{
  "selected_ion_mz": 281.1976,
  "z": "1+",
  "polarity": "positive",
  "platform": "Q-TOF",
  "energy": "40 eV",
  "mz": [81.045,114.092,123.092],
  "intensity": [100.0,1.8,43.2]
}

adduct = [M+H]+
fragments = 123.092 C7H11N2+, 81.045 C4H5N2+
formula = C14H24N4O2
rdbe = 5
groups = amide; methoxy; tertiary amine; pyrrolidine; pyrazole
smiles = COCC1(C(N)=O)CCCN1Cc1ccn(C(C)C)n1
name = 2-(methoxymethyl)-1-{[1-(propan-2-yl)-1H-pyrazol-3-yl]methyl}pyrrolidine-2-carboxamide
